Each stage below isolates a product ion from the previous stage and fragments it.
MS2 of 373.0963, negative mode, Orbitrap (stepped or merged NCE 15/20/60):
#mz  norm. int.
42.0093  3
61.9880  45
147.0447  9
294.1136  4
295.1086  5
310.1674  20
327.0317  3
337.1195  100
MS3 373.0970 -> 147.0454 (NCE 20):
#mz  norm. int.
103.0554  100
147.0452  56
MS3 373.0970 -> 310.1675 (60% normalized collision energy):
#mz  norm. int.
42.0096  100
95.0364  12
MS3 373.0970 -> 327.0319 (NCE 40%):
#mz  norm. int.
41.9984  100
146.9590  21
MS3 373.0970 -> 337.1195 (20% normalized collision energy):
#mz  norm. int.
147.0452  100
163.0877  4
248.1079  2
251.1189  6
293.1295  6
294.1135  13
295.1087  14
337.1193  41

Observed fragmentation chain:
C19H18ClN2O4- -(C10H11ClN2O2)-> C9H7O2-
C19H18ClN2O4- -(C2H8N)-> C17H10ClNO4-
C19H18ClN2O4- -(ClH)-> C19H17N2O4-
ADDUCT	[M+Cl]-
FORMULA	C19H18N2O4
SMILES	CCC(=O)Nc1ccc(NC(=O)CC2OC(=O)c3ccccc32)cc1
